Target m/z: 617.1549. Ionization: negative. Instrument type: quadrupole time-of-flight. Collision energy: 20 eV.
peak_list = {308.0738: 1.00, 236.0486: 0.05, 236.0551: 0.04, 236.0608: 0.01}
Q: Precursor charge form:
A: [2M-H]-
Q: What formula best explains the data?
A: C15H13F2NO4
